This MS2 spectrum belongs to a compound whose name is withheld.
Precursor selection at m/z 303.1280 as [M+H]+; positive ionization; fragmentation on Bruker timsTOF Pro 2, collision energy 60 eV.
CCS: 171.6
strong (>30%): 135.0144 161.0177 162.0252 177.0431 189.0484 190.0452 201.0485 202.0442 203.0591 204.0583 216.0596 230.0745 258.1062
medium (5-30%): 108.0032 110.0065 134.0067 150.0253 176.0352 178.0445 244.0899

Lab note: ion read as [M+H]+, so M = 303.1280 - 1.0073 = 302.1207 Da.
The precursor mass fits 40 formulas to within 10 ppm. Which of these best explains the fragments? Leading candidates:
C10H21F2N2O4P +0.1 ppm, 87%
C9H17F3N4O4 +1.8 ppm, 87%
C15H18N4OS +2.0 ppm, 90%
C12H16F2N4O3 +5.5 ppm, 82%
Taking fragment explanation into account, C15H18N4OS ranks highest (+2.0 ppm; RDBE 9).
Candidate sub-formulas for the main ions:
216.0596 C11H10N3S+, loss of C4H9NO
202.0442 C10H8N3S+, loss of C5H11NO
190.0452 C9H8N3S+, loss of C6H11NO
189.0484 C10H9N2S+, loss of C5H10N2O
162.0252 C8H6N2S+, loss of C7H13N2O
The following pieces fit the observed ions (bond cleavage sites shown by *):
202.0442 *CCN(*)c1cc(-c2cccs2)ncn1
190.0452 *CN(*)c1cc(-c2cccs2)ncn1
162.0252 *c1cc(-c2cccs2)ncn1
Annotated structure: 4-methyl-1-[6-(thiophen-2-yl)pyrimidin-4-yl]piperidine-2-carboxamide (C15H18N4OS), C1CN(c2cc(-c3cccs3)ncn2)C(C(N)=O)CC1C
